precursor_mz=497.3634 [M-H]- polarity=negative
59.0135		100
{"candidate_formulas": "C30H52F2OS (0.0 ppm), C32H50O4 (-0.5 ppm), C20H48ClFN10O (+4.3 ppm), C30H49F3O2 (+4.4 ppm); 26 CHNOPSFCl formulas within 5 ppm", "formula": "C32H50O4", "fragments": "59.0135 C2H3O2-", "diagnostic_ions": "59.0135 = acetate or sugar cross-ring ion", "class": "Prenol lipids / Triterpenoids", "name": "3-Acetyl-beta-boswellic acid", "smiles": "CC(=O)OC1CCC2(C)C(CCC3(C)C2CC=C2C4C(C)C(C)CCC4(C)CCC23C)C1(C)C(=O)O", "reported_from": "Boswellia serrata, Boswellia sacra", "instrument": "Orbitrap ID-X", "collision_energy": "NCE 60"}
